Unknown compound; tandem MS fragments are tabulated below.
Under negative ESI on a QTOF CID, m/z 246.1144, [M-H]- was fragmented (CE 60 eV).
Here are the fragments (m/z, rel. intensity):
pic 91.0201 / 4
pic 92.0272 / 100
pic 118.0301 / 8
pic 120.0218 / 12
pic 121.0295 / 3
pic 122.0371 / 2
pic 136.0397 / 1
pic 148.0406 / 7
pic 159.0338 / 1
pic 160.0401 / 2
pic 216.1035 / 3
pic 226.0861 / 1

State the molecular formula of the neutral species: C14H17NO3
Compound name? 2-(hydroxymethyl)-4-(4-methylidenepiperidine-1-carbonyl)phenol
Proposed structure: C=C1CCN(C(=O)c2ccc(O)c(CO)c2)CC1
